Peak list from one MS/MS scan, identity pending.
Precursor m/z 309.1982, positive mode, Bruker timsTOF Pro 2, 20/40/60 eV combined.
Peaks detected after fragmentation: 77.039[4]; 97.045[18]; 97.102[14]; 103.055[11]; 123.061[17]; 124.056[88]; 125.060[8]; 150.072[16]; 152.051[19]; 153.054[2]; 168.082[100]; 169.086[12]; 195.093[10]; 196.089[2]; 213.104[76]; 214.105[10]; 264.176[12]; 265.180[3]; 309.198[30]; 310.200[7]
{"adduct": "[M+H]+", "neutral_mass": "308.1900", "precursor_ion": "C17H26FN2O2+", "fragments": "213.104 C10H14FN2O2+; 168.082 C9H11FNO+; 152.051 C8H7FNO+; 150.072 C9H9FN+; 124.056 C7H7FN+; 123.061 C8H8F+; 97.102 C7H13+; 97.045 C6H6F+", "diagnostic_ions": "77.039 = phenyl", "formula": "C17H25FN2O2", "rdbe": "6", "groups": "amide; secondary amine; benzene ring; aryl fluoride", "smiles": "CC1CCCCC1OCCNC(C(N)=O)c1ccc(F)cc1"}
